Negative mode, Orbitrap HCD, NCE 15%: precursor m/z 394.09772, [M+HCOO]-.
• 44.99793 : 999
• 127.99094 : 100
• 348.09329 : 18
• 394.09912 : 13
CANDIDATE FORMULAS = C17H17ClFN3O2 (+0.5 ppm), C17H19NO5S (+3.2 ppm), C9H24ClN5O3S2 (-4.0 ppm); 39 CHNOPSFCl formulas within 5 ppm
FORMULA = C17H17ClFN3O2
PRECURSOR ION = C18H18ClFN3O4-
SMILES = O=C(NCc1ccc(F)cc1)N1CCC(Oc2ccncc2Cl)C1
